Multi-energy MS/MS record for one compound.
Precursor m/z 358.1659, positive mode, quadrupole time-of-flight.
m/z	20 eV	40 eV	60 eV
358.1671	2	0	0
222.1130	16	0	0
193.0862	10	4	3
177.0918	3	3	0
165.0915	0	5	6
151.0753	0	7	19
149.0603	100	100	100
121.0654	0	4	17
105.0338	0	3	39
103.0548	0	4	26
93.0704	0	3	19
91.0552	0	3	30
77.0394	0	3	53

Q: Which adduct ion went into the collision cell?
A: [M+H]+
Q: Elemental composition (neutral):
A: C20H23NO5
Q: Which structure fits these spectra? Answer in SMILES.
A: COc1cc(CCC(=O)NCc2ccc3c(c2)OCCO3)cc(OC)c1
